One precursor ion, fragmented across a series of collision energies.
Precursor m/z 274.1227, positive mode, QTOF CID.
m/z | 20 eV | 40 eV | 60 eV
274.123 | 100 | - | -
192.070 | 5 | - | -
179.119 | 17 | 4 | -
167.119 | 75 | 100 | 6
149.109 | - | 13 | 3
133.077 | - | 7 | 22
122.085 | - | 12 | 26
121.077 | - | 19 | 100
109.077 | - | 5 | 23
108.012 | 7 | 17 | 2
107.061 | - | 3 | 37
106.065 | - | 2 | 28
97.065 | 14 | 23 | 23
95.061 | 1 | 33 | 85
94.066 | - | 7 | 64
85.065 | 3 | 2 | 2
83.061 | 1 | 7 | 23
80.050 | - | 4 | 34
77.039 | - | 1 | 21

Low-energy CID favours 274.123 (C11H20N3O3S+), whereas high-energy CID favours 121.077 (C7H9N2+).
{"adduct": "[M+H]+", "fragments": "179.119 C10H15N2O+; 167.119 C9H15N2O+; 149.109 C9H13N2+; 133.077 C8H9N2+; 122.085 C7H10N2+; 121.077 C7H9N2+; 109.077 C6H9N2+; 108.012 C2H6NO2S+", "formula": "C11H19N3O3S", "smiles": "C1(c2ccnn2C)OCCCC1CNS(C)(=O)=O"}
